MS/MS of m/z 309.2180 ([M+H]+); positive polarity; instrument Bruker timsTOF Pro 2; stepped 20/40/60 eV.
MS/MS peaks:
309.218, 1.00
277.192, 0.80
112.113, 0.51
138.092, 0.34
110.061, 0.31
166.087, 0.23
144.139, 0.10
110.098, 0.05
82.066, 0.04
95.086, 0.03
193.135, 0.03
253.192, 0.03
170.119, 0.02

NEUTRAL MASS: 308.2100
PRECURSOR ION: C17H29N2O3+
FRAGMENTS: 277.192 C16H25N2O2+, 138.092 C8H12NO+, 112.113 C7H14N+
NEUTRAL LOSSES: CH4O (methanol) to 277.192
FORMULA: C17H28N2O3
RDBE: 5
GROUPS: amide, methoxy
SMILES: CCc1noc(CC)c1CC(=O)N1CCCCC(COC)C1
